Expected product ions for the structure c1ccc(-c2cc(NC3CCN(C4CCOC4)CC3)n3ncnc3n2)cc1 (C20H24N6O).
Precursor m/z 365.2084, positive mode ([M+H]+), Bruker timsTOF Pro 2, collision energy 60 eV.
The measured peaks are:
big peaks [>30%] | 82.0655; 83.0736; 96.0812; 154.1234
mid-size peaks [5-30%] | 126.0918; 128.0501; 171.0671; 212.0941
Collision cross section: 197.3
